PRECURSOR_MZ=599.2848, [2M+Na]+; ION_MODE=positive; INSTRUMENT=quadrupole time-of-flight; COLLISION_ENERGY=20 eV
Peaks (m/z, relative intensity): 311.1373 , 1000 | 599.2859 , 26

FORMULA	C16H20N2O3
FRAGMENTS	311.1373 C16H20N2NaO3+
